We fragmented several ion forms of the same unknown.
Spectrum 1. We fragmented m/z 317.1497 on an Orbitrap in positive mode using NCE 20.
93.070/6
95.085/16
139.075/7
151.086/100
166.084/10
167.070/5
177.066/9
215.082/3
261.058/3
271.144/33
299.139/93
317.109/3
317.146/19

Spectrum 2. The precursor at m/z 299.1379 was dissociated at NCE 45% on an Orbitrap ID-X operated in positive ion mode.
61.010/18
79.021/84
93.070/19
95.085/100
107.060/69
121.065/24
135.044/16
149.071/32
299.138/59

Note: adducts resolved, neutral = 316.1424 from 317.1497 as [M+H]+; 316.1412 from 299.1379 as [M+H-H2O]+.
formula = C17H20N2O4
fragments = from the [M+H]+ precursor, 299.139 C17H19N2O3+; 271.144 C16H19N2O2+; 177.066 C9H9N2O2+; 151.086 C8H11N2O+; 95.085 C7H11+
smiles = CC(=O)Nc1ccc(NC(=O)C2CC(C)=CCC2C(=O)O)cc1
